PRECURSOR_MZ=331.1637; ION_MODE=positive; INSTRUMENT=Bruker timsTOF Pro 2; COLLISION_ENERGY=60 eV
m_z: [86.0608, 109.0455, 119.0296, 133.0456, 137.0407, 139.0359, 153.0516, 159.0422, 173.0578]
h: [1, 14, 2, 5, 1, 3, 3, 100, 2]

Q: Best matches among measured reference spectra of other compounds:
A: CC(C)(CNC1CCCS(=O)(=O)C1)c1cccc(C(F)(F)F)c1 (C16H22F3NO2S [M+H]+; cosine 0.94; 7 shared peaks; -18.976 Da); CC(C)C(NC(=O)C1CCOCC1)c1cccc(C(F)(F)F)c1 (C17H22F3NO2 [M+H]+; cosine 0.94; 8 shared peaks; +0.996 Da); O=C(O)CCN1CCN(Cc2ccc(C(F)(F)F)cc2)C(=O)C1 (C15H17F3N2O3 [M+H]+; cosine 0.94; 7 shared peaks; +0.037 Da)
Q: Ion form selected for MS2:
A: [M+H]+
Q: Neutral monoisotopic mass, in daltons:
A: 330.1555
Q: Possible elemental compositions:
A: C12H23N6O3P (-1.5 ppm), C16H21F3N2O2 (+2.8 ppm), C18H28ClFS (-6.1 ppm), C11H19F5N6 (-8.2 ppm); 45 CHNOPSFCl formulas within 10 ppm
Q: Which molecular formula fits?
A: C16H21F3N2O2
Q: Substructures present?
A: amide, benzene ring, trifluoromethyl
Q: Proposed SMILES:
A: CC(=O)NC(C)C(=O)NCC(C)(C)c1cccc(C(F)(F)F)c1
